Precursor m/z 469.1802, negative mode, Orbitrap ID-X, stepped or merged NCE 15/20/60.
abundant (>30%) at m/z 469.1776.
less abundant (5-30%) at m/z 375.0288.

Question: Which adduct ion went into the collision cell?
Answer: [M+Cl]-
Question: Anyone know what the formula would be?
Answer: C24H31FO6
Question: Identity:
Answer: Dexamethasone acetate
Question: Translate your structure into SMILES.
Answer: CC(=O)OCC(=O)C1(O)C(C)CC2C3CCC4=CC(=O)C=CC4(C)C3(F)C(O)CC21C
